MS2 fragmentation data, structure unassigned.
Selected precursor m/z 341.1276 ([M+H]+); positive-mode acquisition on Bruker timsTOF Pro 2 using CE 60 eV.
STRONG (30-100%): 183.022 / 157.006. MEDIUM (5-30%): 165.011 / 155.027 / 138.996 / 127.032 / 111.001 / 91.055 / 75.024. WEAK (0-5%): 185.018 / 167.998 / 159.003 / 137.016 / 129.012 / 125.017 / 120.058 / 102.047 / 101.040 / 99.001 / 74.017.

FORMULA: C16H21ClN2O4
GROUPS: amide, alcohol, tertiary amine, benzene ring, piperidine, aryl chloride
SMILES: NC(=O)CC1(O)CCCN(Cc2cc3c(cc2Cl)OCCO3)C1
